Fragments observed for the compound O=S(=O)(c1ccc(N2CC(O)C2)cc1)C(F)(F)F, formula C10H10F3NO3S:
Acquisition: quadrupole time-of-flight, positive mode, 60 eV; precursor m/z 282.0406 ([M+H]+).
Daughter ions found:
m/z | 76.0311 | 78.0466 | 79.0421 | 103.0420 | 104.0498 | 105.0577 | 130.0657
Intensity | 25 | 13 | 9 | 4 | 58 | 100 | 7
ann | C6H4+ | C6H6+ | - | C7H5N+ | C7H6N+ | C7H7N+ | -
